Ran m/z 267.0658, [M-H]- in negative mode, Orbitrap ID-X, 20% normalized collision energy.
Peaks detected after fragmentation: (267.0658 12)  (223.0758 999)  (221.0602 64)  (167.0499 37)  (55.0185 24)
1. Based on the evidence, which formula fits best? C16H12O4
2. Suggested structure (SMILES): O=C(O)CCC(=O)c1ccc2oc3ccccc3c2c1
3. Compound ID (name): Furobufen
